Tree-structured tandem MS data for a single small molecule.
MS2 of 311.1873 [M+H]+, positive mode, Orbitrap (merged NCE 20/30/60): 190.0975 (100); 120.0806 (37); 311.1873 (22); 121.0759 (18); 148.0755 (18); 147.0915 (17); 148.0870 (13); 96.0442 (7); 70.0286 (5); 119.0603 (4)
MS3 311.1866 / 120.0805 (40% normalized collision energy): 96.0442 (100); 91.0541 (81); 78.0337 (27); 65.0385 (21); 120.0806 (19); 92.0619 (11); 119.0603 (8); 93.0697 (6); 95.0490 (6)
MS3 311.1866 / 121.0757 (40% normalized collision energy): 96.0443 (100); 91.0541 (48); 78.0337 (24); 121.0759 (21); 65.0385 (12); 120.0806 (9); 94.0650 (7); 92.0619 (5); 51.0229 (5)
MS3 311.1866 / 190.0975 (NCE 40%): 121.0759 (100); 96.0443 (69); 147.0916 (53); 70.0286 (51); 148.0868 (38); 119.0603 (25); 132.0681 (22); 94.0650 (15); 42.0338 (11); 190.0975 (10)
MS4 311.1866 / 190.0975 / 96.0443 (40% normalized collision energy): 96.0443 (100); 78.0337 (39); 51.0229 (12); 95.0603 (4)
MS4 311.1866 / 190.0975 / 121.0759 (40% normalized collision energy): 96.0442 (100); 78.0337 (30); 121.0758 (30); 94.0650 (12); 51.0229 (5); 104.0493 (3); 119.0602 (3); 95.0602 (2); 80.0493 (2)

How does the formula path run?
C18H23N4O+, minus C10H13N3O gives C8H10N+
C18H23N4O+, minus C11H14N2O gives C7H9N2+
C18H23N4O+, minus C8H11N gives C10H12N3O+, minus C5H6N2 gives C5H6NO+
C18H23N4O+, minus C8H11N gives C10H12N3O+, minus C3H3NO gives C7H9N2+
{"formula": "C18H22N4O", "smiles": "Cc1ccc(N(C)C(=O)N2CCN(c3ccccn3)CC2)cc1", "name": "N-methyl-N-(4-methylphenyl)-4-(pyridin-2-yl)piperazine-1-carboxamide"}
